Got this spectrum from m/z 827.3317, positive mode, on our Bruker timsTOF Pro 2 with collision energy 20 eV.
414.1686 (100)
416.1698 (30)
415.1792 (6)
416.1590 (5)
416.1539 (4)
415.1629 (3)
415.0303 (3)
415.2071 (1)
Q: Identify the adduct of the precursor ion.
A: [2M+H]+
Q: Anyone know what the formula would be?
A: C21H24ClN5O2
